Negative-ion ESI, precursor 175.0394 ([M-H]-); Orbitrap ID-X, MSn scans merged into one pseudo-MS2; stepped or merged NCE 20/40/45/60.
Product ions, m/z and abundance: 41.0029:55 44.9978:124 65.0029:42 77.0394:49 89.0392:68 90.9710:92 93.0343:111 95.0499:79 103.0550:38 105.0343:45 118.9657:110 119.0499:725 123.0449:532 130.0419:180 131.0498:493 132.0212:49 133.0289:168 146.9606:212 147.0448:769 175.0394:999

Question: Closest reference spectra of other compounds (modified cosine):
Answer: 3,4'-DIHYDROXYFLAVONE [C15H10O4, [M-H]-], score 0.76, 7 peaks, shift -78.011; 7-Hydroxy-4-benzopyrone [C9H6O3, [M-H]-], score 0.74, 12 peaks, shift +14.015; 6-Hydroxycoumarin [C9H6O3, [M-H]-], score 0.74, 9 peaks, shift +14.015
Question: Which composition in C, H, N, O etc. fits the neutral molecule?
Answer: C10H8O3
Question: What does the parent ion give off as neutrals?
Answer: CO (carbon monoxide) to 147.0448
Question: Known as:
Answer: 4-methylumbelliferone
Question: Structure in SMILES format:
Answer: o1c(=O)cc(C)c2ccc(O)cc12
Question: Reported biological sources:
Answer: Ferula fukanensis
